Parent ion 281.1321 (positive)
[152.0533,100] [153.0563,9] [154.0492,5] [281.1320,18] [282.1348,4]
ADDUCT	[M+H]+
NEUTRAL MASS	280.1245
FORMULA	C14H20N2O2S
SMILES	CC1CC(N(C)Cc2nc3c(s2)CCCC3)C(=O)O1
INSTRUMENT	Bruker timsTOF Pro 2
COLLISION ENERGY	20 eV
CCS	162.5
